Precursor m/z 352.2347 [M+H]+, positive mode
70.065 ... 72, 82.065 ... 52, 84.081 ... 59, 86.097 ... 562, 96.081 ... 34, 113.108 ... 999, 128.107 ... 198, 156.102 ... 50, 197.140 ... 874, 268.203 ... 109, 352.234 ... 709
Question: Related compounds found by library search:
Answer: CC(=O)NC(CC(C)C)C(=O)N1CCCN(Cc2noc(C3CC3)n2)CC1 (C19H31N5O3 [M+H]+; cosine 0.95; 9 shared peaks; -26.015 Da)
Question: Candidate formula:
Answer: C17H29N5O3
Question: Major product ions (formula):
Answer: 268.203 C14H26N3O2+; 197.140 C9H17N4O+; 128.107 C7H14NO+; 113.108 C6H13N2+; 86.097 C5H12N+
Question: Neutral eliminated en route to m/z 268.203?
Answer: C3H4N2O
Question: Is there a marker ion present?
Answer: 86.097 = leucine/isoleucine immonium
Question: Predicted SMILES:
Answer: CC(=O)NC(CC(C)C)C(=O)N1CCCN(Cc2noc(C)n2)CC1
Question: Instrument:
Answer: Bruker timsTOF Pro 2
Question: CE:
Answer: 20/40/60 eV combined
Question: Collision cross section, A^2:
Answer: 184.8
